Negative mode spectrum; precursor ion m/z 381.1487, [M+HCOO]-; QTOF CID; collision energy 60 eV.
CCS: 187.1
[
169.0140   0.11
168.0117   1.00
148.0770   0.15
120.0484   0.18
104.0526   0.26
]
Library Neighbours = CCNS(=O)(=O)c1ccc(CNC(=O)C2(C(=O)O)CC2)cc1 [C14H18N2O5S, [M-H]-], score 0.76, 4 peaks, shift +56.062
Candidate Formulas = C17H24N2O3S (-0.8 ppm), C12H25ClN6OS (+1.8 ppm), C17H27ClF2S (+4.4 ppm); 52 CHNOPSFCl formulas within 10 ppm
Formula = C17H24N2O3S
Smiles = CC(=O)NCc1ccc(S(=O)(=O)N2CC3(CCCCC3)C2)cc1
